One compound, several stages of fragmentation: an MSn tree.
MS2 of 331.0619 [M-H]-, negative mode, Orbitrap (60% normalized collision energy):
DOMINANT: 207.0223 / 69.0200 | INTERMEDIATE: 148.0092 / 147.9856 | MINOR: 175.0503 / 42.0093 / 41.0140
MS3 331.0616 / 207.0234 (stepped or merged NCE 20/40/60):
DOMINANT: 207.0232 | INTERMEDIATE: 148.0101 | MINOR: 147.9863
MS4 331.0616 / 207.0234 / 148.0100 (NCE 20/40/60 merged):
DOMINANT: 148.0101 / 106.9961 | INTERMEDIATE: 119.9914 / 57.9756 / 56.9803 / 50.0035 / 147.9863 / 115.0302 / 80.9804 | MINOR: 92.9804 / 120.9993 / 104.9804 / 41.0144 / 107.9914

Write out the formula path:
C13H11N6O3S-, minus C4H4N4O gives C9H7N2O2S-, minus C2H3O2 gives C7H4N2S-
Q: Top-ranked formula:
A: C13H12N6O3S
Q: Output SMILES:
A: COC(=O)c1ccc2nc(NC(=O)CCn3cnnn3)sc2c1
